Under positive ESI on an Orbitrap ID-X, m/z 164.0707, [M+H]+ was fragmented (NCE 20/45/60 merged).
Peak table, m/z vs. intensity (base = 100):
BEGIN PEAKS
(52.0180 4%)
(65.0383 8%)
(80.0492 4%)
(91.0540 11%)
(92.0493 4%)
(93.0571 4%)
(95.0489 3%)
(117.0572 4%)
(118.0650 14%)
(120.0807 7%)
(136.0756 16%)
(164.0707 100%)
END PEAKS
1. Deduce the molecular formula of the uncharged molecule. C9H9NO2
2. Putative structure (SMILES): O=C(O)c1cncc(C2CC2)c1
3. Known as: 5-cyclopropylnicotinic acid
